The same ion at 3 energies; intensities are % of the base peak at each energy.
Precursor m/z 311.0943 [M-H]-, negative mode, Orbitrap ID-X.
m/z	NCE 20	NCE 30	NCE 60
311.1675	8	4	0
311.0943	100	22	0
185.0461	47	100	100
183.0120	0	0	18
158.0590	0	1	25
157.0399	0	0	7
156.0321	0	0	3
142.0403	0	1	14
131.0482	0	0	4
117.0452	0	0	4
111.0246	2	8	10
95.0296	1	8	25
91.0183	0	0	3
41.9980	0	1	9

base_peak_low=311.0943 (C16H12FN4O2-); base_peak_high=185.0461 (C9H5N4O-)
- Which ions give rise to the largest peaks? 185.0461 C9H5N4O-, 158.0590 C8H6N4-, 142.0403 C8H4N3-, 95.0296 C6H4F-
- Elemental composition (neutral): C16H13FN4O2
- Translate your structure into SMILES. COc1ccc(F)cc1C(=O)Nc1cccc(-c2ncn[nH]2)c1
